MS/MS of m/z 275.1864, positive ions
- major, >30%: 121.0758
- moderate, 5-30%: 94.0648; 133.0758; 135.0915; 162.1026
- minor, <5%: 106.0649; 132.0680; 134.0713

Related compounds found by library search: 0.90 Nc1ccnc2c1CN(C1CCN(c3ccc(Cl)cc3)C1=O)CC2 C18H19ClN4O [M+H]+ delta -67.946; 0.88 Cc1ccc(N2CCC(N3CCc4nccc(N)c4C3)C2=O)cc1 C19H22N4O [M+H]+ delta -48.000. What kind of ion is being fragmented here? [M+H]+. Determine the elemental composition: C15H22N4O. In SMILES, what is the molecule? Nc1ccnc2c1CN(CC(=O)NCC1CCC1)CC2. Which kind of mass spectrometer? Orbitrap ID-X. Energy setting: NCE 60.
